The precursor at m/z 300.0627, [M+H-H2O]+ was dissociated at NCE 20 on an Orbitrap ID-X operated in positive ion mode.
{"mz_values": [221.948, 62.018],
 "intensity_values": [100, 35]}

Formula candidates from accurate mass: C10H18F2NO4PS (-0.7 ppm), C9H14F3N3O4S (+0.9 ppm), C15H15N3OS2 (+1.1 ppm), C14H17ClFNO2S (+2.3 ppm); 32 CHNOPSFCl formulas within 5 ppm
Candidate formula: C15H15N3OS2
Precursor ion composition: C15H14N3S2+
